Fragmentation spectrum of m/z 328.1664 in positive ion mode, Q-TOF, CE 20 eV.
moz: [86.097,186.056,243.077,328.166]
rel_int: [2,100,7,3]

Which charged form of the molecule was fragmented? [M+H]+. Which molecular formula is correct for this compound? C18H21N3O3. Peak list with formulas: 243.077 C13H11N2O3+; 186.056 C11H8NO2+. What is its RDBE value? 10. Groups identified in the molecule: amide; benzene ring; pyridine. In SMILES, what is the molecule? C1CCCC1NC(=O)CNC(=O)c1cn(C)c(=O)c2ccccc12.
